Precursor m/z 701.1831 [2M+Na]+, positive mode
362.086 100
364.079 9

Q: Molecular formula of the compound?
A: C16H21NO3S2
Q: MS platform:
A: Bruker timsTOF Pro 2
Q: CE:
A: 60 eV
Q: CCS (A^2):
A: 263.1
